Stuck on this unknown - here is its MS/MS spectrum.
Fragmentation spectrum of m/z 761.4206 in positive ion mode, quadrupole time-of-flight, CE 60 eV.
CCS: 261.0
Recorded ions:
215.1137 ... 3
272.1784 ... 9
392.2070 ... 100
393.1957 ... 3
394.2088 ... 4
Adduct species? [2M+Na]+
Composition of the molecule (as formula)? C20H27N5O2
SMILES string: CCc1nnc(CN2CCN(C3CCCN(c4ccccc4)C3=O)CC2)o1
